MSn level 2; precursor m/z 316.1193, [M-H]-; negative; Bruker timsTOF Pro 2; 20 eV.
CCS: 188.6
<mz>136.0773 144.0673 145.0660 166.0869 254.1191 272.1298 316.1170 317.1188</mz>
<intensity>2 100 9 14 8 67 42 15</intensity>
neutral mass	317.1263
formula	C17H19NO5
groups	carboxylic acid; amide; benzene ring; morpholine; furan
smiles	N1(C(=O)C(C)c2cc3ccccc3o2)CCOC(CC(=O)O)C1
